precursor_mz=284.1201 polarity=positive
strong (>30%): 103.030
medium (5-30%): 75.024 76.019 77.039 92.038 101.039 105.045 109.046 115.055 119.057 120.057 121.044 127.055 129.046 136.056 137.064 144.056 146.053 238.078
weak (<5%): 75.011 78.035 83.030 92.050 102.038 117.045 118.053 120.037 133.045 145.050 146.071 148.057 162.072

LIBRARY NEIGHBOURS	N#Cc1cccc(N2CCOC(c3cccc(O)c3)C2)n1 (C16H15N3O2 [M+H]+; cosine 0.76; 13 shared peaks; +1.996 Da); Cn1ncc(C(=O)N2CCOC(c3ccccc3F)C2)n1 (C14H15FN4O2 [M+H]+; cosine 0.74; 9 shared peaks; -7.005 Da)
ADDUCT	[M+H]+
CANDIDATE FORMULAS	C16H14FN3O (+2.6 ppm), C8H21N5O2S2 (-3.0 ppm), C14H19FNO2P (-3.3 ppm), C16H17N3S (-5.3 ppm), C11H23ClNO3P (+8.5 ppm); 21 CHNOPSFCl formulas within 10 ppm
FORMULA	C16H14FN3O
FRAGMENTS	146.053 C10H7F+; 144.056 C8H6N3+; 136.056 C8H7FN+; 121.044 C8H6F+; 109.046 C7H6F+
DIAGNOSTIC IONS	109.046 = fluorobenzyl
SMILES	N#Cc1ccc(N2CCOC(c3ccc(F)cc3)C2)nc1
INSTRUMENT	Bruker timsTOF Pro 2
COLLISION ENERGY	60 eV
CCS	170.5
